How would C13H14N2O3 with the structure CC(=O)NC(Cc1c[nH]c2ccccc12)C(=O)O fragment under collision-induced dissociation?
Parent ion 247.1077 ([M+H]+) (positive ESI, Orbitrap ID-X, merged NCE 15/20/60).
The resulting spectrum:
intense:
118.0651	130.0652	132.0808	146.0602	159.0918	188.0709	201.1026	205.0977
moderate:
43.0178	115.0542	117.0573	142.0653	143.0731	144.0809	159.0068	160.0759	170.0604	187.0870	229.0980	247.1087
